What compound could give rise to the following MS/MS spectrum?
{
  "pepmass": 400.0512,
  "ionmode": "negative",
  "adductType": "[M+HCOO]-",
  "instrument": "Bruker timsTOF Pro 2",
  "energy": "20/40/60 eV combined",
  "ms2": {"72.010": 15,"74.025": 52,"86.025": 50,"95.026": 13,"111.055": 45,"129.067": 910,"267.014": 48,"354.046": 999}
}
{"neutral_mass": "355.0532", "precursor_ion": "C15H19BrN3O5-", "fragments": "354.046 C14H17BrN3O3-, 267.014 C11H12BrN2O-, 129.067 C5H9N2O2-, 86.025 C3H4NO2-, 74.025 C2H4NO2-", "neutral_losses": "CH2O2 (formic acid from the adduct) to 354.046", "formula": "C14H18BrN3O3", "rdbe": "7", "groups": "amide; urea; benzene ring; morpholine; aryl bromide", "smiles": "CC(NC(=O)N1CCOC(C(N)=O)C1)c1ccc(Br)cc1"}
